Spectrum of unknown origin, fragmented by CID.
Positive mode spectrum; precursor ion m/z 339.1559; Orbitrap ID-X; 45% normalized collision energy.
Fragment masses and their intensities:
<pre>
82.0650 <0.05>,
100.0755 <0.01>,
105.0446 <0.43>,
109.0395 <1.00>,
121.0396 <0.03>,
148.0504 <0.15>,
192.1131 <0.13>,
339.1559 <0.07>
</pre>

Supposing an [M+H]+ ion, M works out to 339.1559 - 1.0073 = 338.1486 Da.
28 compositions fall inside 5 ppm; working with C17H18N6O2 (-1.5 ppm; RDBE 12).
Main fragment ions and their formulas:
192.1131 C10H14N3O+, loss of C7H5N3O
148.0504 C7H6N3O+, loss of C10H13N3O
121.0396 C6H5N2O+, loss of C11H14N4O
109.0395 C5H5N2O+, loss of C12H14N4O
105.0446 C6H5N2+, loss of C11H14N4O2
82.0650 C5H8N+, loss of C12H11N5O2
Substructure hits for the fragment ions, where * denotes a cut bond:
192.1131 *C1CCCCN1C(=O)c1ccnn1C
148.0504 *c1nc(-c2ccncc2)no1
109.0395 *C(=O)c1ccnn1C
82.0650 *C1CCCCN1*
Taken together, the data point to 4-{5-[1-(1-METHYL-1H-PYRAZOLE-5-CARBONYL)PIPERIDIN-2-YL]-1,2,4-OXADIAZOL-3-YL}PYRIDINE (C17H18N6O2; Cn1nccc1C(=O)N1CCCCC1c1nc(-c2ccncc2)no1).
Stereoisomers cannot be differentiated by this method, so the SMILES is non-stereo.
